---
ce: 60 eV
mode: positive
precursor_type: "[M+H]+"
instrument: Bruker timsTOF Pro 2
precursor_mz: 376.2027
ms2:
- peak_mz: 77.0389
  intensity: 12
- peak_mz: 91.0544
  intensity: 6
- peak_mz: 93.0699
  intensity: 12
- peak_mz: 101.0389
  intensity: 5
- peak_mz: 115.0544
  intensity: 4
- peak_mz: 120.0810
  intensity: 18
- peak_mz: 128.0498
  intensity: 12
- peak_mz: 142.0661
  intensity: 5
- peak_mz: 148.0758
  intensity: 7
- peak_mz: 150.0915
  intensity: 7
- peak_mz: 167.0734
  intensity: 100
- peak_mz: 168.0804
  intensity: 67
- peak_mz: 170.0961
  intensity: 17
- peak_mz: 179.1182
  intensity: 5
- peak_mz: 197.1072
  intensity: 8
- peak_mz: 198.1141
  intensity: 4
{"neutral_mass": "375.1947", "formula": "C23H25N3O2", "fragments": "170.0961 C12H12N+, 168.0804 C12H10N+, 167.0734 C12H9N+, 128.0498 C9H6N+, 120.0810 C8H10N+", "diagnostic_ions": "77.0389 = phenyl", "groups": "amide, methoxy, benzene ring, pyridine", "smiles": "COc1c(C)cnc(CN(C)C(=O)c2cc(C3CC3)nc3ccccc23)c1C"}
